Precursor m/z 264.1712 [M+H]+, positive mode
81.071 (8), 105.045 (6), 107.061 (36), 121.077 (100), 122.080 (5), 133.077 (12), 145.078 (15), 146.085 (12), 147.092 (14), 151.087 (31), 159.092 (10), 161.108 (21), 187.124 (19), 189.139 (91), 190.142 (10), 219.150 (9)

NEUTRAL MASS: 263.1634
CANDIDATE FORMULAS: C7H21N9S (-0.5 ppm), C14H21N3O2 (+2.1 ppm), C11H22FN3O3 (-2.3 ppm), C12H26NO3P (-4.2 ppm), C13H26ClNO2 (-4.9 ppm); 7 CHNOPSFCl formulas within 10 ppm
FORMULA: C14H21N3O2
SMILES: COCC1CCCN(c2ccnc(C(N)=O)c2)CC1
INSTRUMENT: Bruker timsTOF Pro 2
COLLISION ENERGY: 40 eV
CCS: 163.8
